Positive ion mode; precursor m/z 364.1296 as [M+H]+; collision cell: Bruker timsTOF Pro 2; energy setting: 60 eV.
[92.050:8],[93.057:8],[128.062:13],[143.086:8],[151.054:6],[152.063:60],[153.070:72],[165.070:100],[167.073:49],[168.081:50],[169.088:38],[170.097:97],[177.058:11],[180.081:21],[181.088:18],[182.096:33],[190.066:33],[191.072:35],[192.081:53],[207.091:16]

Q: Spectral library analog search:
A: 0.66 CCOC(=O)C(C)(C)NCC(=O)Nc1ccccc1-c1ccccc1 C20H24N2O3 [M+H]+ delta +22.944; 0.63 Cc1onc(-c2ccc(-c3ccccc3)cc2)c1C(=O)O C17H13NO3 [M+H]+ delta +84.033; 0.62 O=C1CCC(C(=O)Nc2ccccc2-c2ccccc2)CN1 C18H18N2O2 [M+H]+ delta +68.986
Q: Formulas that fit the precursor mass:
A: C20H17N3O4 (+1.1 ppm), C14H26N3O2PS2 (+5.3 ppm), C13H19F6N3S (+5.3 ppm), C11H20F3N3O7 (-8.3 ppm); 98 CHNOPSFCl formulas within 10 ppm
Q: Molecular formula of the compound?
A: C20H17N3O4
Q: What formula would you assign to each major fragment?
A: 192.081 C14H10N+; 182.096 C13H12N+; 170.097 C12H12N+; 169.088 C12H11N+; 168.081 C12H10N+; 167.073 C12H9N+; 153.070 C12H9+; 152.063 C12H8+
Q: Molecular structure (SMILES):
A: O=C(CN1C(=O)C(=O)N(C2CC2)C1=O)Nc1ccccc1-c1ccccc1
